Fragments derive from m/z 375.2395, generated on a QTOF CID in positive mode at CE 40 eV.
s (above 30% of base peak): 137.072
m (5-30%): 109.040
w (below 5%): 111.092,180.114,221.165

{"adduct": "[M+H]+", "candidate_formulas": "C20H30N4O3 (+1.2 ppm), C15H31ClN8O (+3.4 ppm), C19H35ClN2O3 (-3.7 ppm), C16H34N6S2 (+9.6 ppm); 32 CHNOPSFCl formulas within 10 ppm", "formula": "C20H30N4O3", "fragments": "137.072 C7H9N2O+, 109.040 C5H5N2O+", "groups": "amide; pyrazole", "smiles": "CCn1ncc(C(=O)N2CCN(C(=O)C3CC3)C3(CCOCC3)CC2)c1C", "name": "7-cyclopropanecarbonyl-10-(1-ethyl-5-methyl-1H-pyrazole-4-carbonyl)-3-oxa-7,10-diazaspiro[5.6]dodecane"}
